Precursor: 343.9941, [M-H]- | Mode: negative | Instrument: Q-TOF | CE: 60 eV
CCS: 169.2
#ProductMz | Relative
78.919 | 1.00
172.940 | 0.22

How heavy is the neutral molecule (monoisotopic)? 345.0012
MolecularFormula: C13H13BrFNO4
The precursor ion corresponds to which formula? C13H12BrFNO4-
Exercise: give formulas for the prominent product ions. 172.940 C6H3BrF-, 78.919 Br-
Annotation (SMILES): O=C(O)CC1CN(C(=O)c2ccc(Br)c(F)c2)CCO1
